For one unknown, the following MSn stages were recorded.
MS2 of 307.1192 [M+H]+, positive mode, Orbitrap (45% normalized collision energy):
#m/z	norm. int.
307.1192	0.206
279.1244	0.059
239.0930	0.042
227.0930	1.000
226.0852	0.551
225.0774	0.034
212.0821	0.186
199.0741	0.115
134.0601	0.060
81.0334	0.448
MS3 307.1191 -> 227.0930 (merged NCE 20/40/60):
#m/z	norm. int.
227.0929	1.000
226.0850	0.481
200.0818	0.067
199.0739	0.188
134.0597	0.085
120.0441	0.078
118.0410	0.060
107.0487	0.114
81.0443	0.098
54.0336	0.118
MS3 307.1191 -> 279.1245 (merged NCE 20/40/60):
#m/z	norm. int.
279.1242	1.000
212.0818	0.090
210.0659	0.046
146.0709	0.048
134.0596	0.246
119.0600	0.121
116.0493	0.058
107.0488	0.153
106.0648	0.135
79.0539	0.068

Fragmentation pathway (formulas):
C17H15N4O2+ -(C5H4O)-> C12H11N4O+
C17H15N4O2+ -(CO)-> C16H15N4O+
formula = C17H14N4O2
smiles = Oc1ccc(-c2cnc3ccc(NCc4ccco4)nn23)cc1
name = IRAK inhibitor 2
